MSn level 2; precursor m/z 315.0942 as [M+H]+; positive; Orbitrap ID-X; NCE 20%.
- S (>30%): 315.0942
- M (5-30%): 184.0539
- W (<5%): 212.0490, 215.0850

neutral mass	314.0871
candidate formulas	C12H18N4O2S2 (-0.6 ppm), C11H18Cl2F2N4 (-2.3 ppm), C9H19N2O8P (-3.1 ppm), C9H19FN4O3S2 (-4.3 ppm), C12H12F6N2O (+4.9 ppm); 34 CHNOPSFCl formulas within 5 ppm
formula	C12H18N4O2S2
fragments	184.0539 C7H10N3OS+
groups	amide; thioether; morpholine
smiles	Cc1nsc(N2CCOC(C(=O)N3CCSCC3)C2)n1
